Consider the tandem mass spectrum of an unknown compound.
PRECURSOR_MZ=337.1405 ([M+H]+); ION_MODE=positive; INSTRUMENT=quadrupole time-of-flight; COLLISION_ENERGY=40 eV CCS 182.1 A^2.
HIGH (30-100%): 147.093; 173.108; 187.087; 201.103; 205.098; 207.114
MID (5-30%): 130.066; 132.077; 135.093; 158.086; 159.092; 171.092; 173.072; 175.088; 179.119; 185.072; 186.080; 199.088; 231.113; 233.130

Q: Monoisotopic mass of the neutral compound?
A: 336.1321
Q: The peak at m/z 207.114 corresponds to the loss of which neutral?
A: C5H6O4
Q: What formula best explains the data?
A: C16H20N2O6
Q: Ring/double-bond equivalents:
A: 8
Q: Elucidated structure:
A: COCC(=O)N1CCc2c(NC(=O)C(C)(OC)C(=O)O)cccc21
